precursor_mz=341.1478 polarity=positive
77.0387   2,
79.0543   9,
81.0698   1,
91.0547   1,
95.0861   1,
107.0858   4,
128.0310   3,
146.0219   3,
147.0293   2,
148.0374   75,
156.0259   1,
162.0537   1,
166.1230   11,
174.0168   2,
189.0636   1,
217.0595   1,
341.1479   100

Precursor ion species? [M+H]+
Neutral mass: 340.1399
Which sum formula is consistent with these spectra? C17H19F3N2O2
Deduced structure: O=C(c1ccncc1C(F)(F)F)N1CCOC2(CC3CCC2C3)C1
Instrument: Bruker timsTOF Pro 2
Collision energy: stepped 20/40/60 eV
Collision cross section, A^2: 178.5
